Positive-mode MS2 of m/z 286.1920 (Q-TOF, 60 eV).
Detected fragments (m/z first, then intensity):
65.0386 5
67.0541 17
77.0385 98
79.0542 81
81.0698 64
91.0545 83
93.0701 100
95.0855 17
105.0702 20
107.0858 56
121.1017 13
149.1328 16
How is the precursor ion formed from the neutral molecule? [M+H]+. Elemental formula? C17H23N3O. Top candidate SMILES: CN(CC12CC3CC(CC(C3)C1)C2)C(=O)c1cnccn1.
